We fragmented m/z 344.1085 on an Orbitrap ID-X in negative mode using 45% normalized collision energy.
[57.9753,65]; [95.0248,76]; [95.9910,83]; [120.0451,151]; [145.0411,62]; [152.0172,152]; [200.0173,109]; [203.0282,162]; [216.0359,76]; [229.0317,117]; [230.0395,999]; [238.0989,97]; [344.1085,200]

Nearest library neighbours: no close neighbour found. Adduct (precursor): [M-H]-. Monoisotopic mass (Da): 345.1147. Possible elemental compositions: C17H17ClFN5 (+0.4 ppm), C14H18ClF2N5O (-2.9 ppm), C17H19N3O3S (+3.1 ppm), C14H23ClF3NOS (+4.9 ppm); 35 CHNOPSFCl formulas within 5 ppm. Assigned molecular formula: C17H19N3O3S. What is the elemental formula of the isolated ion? C17H18N3O3S-. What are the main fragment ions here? 230.0395 C11H8N3OS-, 120.0451 C7H6NO-, 95.9910 C4H2NS-. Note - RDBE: 10. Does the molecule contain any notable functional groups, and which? ester, amide, thioether, benzene ring. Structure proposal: CCOC(=O)CCCSc1ccc(NC(=O)c2ccccc2)nn1.
